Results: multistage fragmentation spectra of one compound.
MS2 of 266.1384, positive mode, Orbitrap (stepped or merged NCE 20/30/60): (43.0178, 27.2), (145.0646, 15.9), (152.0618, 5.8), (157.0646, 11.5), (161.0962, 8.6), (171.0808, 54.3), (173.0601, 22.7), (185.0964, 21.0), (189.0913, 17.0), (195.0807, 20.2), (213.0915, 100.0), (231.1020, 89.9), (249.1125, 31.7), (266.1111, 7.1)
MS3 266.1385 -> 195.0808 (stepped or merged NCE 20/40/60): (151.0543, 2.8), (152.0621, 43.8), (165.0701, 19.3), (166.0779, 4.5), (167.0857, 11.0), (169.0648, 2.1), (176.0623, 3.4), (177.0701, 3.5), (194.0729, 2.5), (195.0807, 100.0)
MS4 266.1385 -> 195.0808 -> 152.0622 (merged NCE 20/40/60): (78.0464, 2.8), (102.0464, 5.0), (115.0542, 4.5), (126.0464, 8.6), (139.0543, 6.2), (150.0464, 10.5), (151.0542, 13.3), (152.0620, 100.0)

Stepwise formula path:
C14H20NO4+ -(H9NO3)-> C14H11O+ -(C2H3O)-> C12H8+
adduct: [M+NH4]+
formula: C14H16O4
class: Benzopyrans / 2-benzopyrans
smiles: CC(=O)CCCC1Cc2cccc(O)c2C(=O)O1
name: 3-(4-Oxopentyl)-8-hydroxy-3,4-dihydro-1H-2-benzopyran-1-one
